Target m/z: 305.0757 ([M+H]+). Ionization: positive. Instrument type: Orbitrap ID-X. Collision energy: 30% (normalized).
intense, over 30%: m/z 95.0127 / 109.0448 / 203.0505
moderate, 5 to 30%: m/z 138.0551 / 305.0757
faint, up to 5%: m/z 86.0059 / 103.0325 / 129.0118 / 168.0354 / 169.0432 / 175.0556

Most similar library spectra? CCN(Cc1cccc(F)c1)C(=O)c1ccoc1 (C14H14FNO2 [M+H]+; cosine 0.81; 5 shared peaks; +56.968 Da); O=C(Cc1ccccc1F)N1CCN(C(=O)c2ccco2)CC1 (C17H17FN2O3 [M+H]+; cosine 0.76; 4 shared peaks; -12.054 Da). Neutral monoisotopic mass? 304.0682. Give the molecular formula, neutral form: C15H13FN2O2S. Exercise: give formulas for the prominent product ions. 168.0354 C7H8N2OS+; 138.0551 C7H8NO2+; 129.0118 C4H5N2OS+; 109.0448 C7H6F+; 95.0127 C5H3O2+. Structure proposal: O=C(c1ccco1)N1CCN=C1SCc1cccc(F)c1.
